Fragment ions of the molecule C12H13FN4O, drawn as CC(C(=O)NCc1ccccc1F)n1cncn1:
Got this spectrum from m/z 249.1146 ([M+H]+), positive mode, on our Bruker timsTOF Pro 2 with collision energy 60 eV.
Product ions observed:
DOMINANT (30-100%): [109.045 [C7H6F+] 83.029]
INTERMEDIATE (5-30%): [70.040 [C2H4N3+]]
MINOR (0-5%): [77.039 [C6H5+] 103.054 89.039 [C7H5+]]
